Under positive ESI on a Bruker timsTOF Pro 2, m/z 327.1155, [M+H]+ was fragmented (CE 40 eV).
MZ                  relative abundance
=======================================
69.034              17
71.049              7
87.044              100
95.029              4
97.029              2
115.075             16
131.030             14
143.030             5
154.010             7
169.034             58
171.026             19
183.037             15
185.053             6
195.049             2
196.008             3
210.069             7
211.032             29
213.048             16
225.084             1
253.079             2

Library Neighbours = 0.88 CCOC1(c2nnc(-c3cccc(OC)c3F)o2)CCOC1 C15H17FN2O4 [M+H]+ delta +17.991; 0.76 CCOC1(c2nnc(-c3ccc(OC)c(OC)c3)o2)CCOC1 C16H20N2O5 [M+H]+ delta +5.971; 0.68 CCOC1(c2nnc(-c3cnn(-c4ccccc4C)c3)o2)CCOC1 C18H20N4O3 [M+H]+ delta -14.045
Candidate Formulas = C17H20ClFO3 (-0.8 ppm), C15H16F2N2O4 (+1.3 ppm), C10H14N8O5 (-1.5 ppm), C15H16F6O (-7.1 ppm), C14H18N2O7 (-9.7 ppm); 65 CHNOPSFCl formulas within 10 ppm
Formula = C15H16F2N2O4
Fragments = 211.032 C9H5F2N2O2+; 87.044 C4H7O2+; 69.034 C4H5O+
Rdbe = 8
Smiles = CCOC1(c2nnc(-c3c(F)ccc(OC)c3F)o2)CCOC1
